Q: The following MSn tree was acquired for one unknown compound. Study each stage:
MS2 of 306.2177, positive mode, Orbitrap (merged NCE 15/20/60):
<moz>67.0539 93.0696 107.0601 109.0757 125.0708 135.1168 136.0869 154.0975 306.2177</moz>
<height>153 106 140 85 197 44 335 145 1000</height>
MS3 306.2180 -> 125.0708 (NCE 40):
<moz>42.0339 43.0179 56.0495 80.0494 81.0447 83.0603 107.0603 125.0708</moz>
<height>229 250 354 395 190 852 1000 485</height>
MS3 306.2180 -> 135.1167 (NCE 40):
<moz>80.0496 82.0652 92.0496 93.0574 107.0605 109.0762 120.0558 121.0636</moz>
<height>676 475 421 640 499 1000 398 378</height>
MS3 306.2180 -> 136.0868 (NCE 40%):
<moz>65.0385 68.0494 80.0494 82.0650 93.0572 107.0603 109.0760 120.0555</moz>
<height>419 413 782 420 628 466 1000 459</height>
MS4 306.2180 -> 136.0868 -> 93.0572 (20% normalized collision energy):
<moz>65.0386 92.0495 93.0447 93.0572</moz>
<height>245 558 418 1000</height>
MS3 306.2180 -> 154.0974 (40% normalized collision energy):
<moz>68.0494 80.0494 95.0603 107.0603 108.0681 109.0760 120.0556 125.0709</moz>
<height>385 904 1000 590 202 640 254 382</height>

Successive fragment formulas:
C17H28N3O2+ -(C11H19NO)-> C6H9N2O+
C17H28N3O2+ -(C7H13N3O2)-> C10H15+
C17H28N3O2+ -(C10H18O2)-> C7H10N3+ -(CH3N2)-> C6H7N+
C17H28N3O2+ -(C10H16O)-> C7H12N3O+
- How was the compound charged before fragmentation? [M+H]+
- Based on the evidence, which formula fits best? C17H27N3O2
- Identify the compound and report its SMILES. C(=O)(CCCC1CCCCC1)N1CC(O)(c2ccnn2C)C1
